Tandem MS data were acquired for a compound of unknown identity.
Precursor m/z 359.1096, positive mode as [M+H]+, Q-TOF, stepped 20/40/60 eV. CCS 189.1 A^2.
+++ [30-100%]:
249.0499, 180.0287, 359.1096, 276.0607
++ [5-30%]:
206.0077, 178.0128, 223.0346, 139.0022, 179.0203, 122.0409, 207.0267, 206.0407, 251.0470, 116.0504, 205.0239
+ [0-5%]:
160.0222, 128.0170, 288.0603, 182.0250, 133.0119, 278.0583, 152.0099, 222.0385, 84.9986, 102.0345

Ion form [M+H]+; neutral M computed as 359.1096 - 1.0073 = 358.1023.
Accurate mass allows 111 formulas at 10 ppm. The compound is C16H15FN6OS (+3.1 ppm, 12 rings plus double bonds).
Here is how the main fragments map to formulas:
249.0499 C12H10FN2OS+, loss of C4H6N4
223.0346 C10H8FN2OS+, loss of C6H8N4
206.0077 C10H5FNOS+, loss of C6H11N5
180.0287 C9H7FNS+, loss of C7H9N5O
178.0128 C9H5FNS+, loss of C7H11N5O
The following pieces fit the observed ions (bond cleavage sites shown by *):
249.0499 *C(C)NC(=O)c1cnc(-c2ccccc2F)s1
223.0346 *NC(=O)c1cnc(-c2ccccc2F)s1
206.0077 *C(=O)c1cnc(-c2ccccc2F)s1
180.0287 *c1cnc(-c2ccccc2F)s1
This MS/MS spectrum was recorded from CC(NC(=O)c1cnc(-c2ccccc2F)s1)c1nnnn1C1CC1, which has the formula C16H15FN6OS.
